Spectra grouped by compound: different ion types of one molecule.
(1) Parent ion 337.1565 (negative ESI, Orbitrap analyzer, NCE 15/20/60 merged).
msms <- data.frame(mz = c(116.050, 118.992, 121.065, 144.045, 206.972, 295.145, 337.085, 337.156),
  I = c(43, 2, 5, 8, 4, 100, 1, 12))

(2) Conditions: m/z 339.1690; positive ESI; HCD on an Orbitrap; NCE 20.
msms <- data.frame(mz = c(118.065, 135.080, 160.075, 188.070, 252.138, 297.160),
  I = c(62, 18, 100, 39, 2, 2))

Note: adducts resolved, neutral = 338.1638 from 337.1565 as [M-H]-; 338.1617 from 339.1690 as [M+H]+.
Q: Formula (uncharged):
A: C20H22N2O3
Q: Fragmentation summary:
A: from the [M-H]- precursor, 295.145 C18H19N2O2-; 144.045 C9H6NO-; 121.065 C8H9O-; 116.050 C8H6N-
Q: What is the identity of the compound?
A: (2S)-1-acetyl-N-[(3-methoxy-5-methylphenyl)methyl]-2,3-dihydro-1H-indole-2-carboxamide
Q: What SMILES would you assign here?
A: c1c(C)cc(CNC(=O)C2Cc3ccccc3N2C(C)=O)cc1OC
